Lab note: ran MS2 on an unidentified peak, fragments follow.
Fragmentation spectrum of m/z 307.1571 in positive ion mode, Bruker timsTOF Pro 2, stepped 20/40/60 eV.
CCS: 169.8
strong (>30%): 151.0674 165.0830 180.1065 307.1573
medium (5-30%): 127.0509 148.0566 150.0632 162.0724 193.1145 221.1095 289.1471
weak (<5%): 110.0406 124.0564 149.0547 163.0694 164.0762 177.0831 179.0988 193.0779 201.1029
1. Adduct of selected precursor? [M+H]+
2. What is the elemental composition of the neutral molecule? C15H19FN4O2
3. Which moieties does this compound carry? amide; aniline nitrogen; urea; benzene ring; aryl fluoride
4. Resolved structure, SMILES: c12cc(F)ccc1N(C)CCCN2CC(=O)N1CCNC1=O
